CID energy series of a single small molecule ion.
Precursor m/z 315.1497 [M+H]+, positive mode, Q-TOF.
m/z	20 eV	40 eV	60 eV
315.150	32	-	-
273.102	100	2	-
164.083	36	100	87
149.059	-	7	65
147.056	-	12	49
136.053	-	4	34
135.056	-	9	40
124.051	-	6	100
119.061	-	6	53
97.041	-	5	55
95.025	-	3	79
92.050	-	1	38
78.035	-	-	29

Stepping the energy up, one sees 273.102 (C10H17N4O3S+) lose its lead to 124.051 (C5H6N3O+).
Can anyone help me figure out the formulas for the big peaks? 273.102 C10H17N4O3S+, 164.083 C8H10N3O+, 147.056 C8H7N2O+, 135.056 C7H7N2O+, 124.051 C5H6N3O+, 119.061 C7H7N2+, 97.041 C4H5N2O+, 95.025 C4H3N2O+
Suggest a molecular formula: C13H22N4O3S
Structure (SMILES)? CCNS(=O)(=O)C1CCN(c2nccnc2OC(C)C)C1
